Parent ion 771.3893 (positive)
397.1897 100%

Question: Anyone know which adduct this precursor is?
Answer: [2M+Na]+
Question: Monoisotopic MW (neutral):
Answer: 374.1994
Question: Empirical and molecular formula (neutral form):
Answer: C24H26N2O2
Question: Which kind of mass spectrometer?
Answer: Bruker timsTOF Pro 2
Question: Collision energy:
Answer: 60 eV
Question: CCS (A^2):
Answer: 291.4
